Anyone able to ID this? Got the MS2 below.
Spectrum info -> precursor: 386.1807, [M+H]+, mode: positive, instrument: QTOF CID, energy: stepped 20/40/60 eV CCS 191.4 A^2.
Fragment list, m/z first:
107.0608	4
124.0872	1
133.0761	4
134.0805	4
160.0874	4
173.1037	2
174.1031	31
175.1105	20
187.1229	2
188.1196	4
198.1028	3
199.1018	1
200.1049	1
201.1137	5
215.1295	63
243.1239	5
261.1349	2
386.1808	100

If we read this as [M+H]+, the neutral should be 386.1807 - 1.0073 = 385.1734 Da.
For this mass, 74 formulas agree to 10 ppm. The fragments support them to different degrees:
C13H24N9O3P -1.4 ppm, 100%
C17H22F3N5O2 +2.2 ppm, 100%
C19H23N5O4 -4.1 ppm, 99%
C10H25FN9O4P -4.4 ppm, 98%
C20H21F2N5O +5.2 ppm, 96%
On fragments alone C17H22F3N5O2 and C13H24N9O3P are a draw. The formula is C17H22F3N5O2 (+2.2 ppm, RDBE 8).
Fragment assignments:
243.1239 C13H15N4O+, loss of C4H8F3NO
215.1295 C12H15N4+, loss of C5H8F3NO2
201.1137 C11H13N4+, loss of C6H10F3NO2
160.0874 C9H10N3+, loss of C8H13F3N2O2
107.0608 C6H7N2+, loss of C11H16F3N3O2
Our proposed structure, Cc1nn(-c2nc(C)cc(C)n2)c(C)c1CC(=O)N(CCO)CC(F)(F)F, matches the formula C17H22F3N5O2.
